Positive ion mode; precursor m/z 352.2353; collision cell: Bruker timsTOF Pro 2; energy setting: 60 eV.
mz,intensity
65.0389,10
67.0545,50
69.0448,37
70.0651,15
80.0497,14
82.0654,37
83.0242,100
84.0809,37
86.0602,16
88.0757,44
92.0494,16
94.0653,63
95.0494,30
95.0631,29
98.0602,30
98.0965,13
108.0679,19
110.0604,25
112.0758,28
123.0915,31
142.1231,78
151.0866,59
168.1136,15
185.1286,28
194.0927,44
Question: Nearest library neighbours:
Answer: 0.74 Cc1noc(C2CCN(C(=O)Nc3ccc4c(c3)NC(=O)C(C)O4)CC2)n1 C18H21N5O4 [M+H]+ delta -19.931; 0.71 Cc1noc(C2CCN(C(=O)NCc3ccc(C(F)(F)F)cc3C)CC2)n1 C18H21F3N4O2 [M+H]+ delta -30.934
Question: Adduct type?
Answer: [M+H]+
Question: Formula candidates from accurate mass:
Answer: C17H29N5O3 (+2.8 ppm), C15H31F2N5S (+3.4 ppm), C15H26FN9 (-4.3 ppm), C17H32ClF2N3 (+7.8 ppm), C14H31ClFN7 (-9.5 ppm); 17 CHNOPSFCl formulas within 10 ppm
Question: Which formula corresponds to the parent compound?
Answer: C17H29N5O3
Question: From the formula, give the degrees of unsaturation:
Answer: 6
Question: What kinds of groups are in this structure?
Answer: tertiary amine, urea, piperidine, morpholine
Question: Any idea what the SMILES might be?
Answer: Cc1noc(C2CCN(C(=O)NC(C)C(C)N3CCOCC3)CC2)n1
Question: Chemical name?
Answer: 4-(3-methyl-1,2,4-oxadiazol-5-yl)-N-[3-(morpholin-4-yl)butan-2-yl]piperidine-1-carboxamide
